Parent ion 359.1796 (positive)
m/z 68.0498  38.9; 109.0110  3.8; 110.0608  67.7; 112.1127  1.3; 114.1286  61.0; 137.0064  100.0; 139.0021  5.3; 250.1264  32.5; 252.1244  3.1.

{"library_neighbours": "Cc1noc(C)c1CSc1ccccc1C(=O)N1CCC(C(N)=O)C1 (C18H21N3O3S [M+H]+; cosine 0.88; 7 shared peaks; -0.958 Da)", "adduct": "[M+H]+", "candidate_formulas": "C15H29F3N2S2 (-0.3 ppm), C20H26N2O2S (+2.3 ppm), C15H32FO4PS (-5.5 ppm); 68 CHNOPSFCl formulas within 10 ppm", "formula": "C20H26N2O2S", "fragments": "137.0064 C7H5OS+, 114.1286 C7H16N+, 110.0608 C6H8NO+", "groups": "amide; thioether; benzene ring; long alkyl chain", "smiles": "Cc1noc(C)c1CSc1ccccc1C(=O)N1CCCCCCC1", "instrument": "Bruker timsTOF Pro 2", "collision_energy": "40 eV", "ccs": "178.1"}
